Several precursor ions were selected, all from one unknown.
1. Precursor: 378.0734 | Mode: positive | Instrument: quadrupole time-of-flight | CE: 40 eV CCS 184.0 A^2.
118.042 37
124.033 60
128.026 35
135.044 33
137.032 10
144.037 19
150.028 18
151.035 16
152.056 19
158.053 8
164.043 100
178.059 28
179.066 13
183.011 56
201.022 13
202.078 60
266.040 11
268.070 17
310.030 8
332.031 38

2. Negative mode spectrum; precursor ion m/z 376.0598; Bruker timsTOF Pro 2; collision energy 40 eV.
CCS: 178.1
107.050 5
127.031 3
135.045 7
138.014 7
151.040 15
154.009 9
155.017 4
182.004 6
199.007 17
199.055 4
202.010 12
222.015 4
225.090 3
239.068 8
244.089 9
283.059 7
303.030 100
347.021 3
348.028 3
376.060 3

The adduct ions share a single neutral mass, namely 377.0661 from 378.0734 as [M+H]+; 377.0671 from 376.0598 as [M-H]-.
Anyone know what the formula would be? C14H14F3N3O4S
Which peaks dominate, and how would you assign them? from the [M+H]+ precursor, 332.031 C12H9F3N3O3S+, 183.011 C8H7O3S+, 178.059 C6H7F3N3+, 164.043 C5H5F3N3+, 135.044 C8H7O2+
Compound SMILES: CCn1ncc(NS(=O)(=O)c2ccc(C(=O)O)c(C)c2)c1C(F)(F)F
